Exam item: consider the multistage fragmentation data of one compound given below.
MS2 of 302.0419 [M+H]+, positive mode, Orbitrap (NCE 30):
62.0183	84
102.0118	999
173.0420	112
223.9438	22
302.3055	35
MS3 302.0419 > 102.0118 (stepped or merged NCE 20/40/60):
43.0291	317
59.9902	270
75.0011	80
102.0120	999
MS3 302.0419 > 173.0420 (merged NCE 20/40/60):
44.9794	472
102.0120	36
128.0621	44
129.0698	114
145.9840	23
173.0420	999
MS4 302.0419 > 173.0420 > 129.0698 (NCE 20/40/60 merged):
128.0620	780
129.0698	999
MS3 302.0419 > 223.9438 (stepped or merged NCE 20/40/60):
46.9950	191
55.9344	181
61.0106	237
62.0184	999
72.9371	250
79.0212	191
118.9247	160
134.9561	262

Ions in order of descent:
C14H12N3OS2+ -(C12H8OS)-> C2H4N3S+
C14H12N3OS2+ -(C3H3N3OS)-> C11H9S+ -(CS)-> C10H9+
1. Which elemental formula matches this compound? C14H11N3OS2
2. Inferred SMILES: O=C(CSc1ccc2ccccc2c1)Nc1nncs1
